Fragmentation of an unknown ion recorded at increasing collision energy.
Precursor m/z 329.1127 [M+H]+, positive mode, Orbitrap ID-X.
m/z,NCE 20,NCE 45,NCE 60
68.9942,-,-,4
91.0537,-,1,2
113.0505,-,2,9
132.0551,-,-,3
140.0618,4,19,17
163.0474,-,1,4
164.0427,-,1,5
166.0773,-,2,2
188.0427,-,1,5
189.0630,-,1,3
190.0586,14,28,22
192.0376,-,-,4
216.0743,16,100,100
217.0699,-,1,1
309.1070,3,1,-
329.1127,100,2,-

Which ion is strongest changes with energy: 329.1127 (C13H13F4N6+) at the low end, 216.0743 (C9H9F3N3+) at the high end.
Q: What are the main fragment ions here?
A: 216.0743 C9H9F3N3+, 190.0586 C7H7F3N3+, 140.0618 C6H7FN3+
Q: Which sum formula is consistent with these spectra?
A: C13H12F4N6
Q: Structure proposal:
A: Fc1cncnc1N1CCN(c2ccc(C(F)(F)F)nn2)CC1
Q: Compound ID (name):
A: 3-[4-(5-Fluoropyrimidin-4-yl)piperazin-1-yl]-6-(trifluoromethyl)pyridazine
